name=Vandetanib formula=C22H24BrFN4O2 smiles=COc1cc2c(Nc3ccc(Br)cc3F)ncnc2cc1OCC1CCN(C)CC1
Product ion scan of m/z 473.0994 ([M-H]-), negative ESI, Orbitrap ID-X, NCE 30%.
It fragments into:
78.9184 <183>, 261.0535 <47>,
325.9559 <100>, 326.9637 <41>,
339.9718 <63>, 340.9795 <999>,
341.9870 <35>, 453.0919 <420>
